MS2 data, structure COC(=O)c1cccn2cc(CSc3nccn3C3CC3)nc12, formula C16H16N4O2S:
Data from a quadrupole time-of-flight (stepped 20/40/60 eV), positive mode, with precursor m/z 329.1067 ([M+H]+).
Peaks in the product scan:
s [above 30% of base peak]: [189.013 / 189.067 / 221.039 / 329.108]
m [5-30%]: [104.050 / 109.077 / 130.053 / 131.025 / 131.061 / 158.048 / 161.018 / 163.051]
w [below 5%]: [92.050 / 103.029 / 129.045]
